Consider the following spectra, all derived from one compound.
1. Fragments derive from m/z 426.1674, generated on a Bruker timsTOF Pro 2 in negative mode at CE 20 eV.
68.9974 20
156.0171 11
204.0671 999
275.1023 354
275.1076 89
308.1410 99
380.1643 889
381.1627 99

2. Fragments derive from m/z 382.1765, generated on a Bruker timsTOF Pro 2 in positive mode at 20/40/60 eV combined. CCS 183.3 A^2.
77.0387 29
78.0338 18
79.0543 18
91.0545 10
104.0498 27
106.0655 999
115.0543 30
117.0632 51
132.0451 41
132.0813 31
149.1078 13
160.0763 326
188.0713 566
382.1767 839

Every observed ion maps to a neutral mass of 381.1692 from 426.1674 as [M+HCOO]-, 381.1692 from 382.1765 as [M+H]+.
Q: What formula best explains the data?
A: C21H23N3O4
Q: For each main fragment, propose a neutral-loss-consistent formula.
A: from the [M+H]+ precursor, 188.0713 C11H10NO2+, 160.0763 C10H10NO+, 132.0813 C9H10N+, 132.0451 C8H6NO+, 106.0655 C7H8N+
Q: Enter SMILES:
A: CC(OC(=O)c1cccc(N2CCCC2=O)c1)C(=O)NCCc1ccncc1
